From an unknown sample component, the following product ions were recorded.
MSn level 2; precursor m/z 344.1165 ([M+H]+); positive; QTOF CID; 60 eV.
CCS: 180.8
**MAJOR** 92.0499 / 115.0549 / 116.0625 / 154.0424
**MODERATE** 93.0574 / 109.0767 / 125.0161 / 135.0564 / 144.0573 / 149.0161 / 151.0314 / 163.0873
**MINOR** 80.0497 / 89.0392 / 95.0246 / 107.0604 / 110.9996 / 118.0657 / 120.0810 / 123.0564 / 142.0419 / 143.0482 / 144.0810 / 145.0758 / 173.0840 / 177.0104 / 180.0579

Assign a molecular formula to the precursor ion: C18H19ClN3O2+
Fragment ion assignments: 154.0424 C8H9ClN+, 116.0625 C9H8+, 92.0499 C6H6N+
m/z 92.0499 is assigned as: C6H6N+
Which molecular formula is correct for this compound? C18H18ClN3O2
Count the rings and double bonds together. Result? 11
Chemical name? 2-(3-chlorophenyl)-1-methyl-5-oxo-N-[(pyridin-3-yl)methyl]pyrrolidine-3-carboxamide
Best-matching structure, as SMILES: CN1C(=O)CC(C(=O)NCc2cccnc2)C1c1cccc(Cl)c1
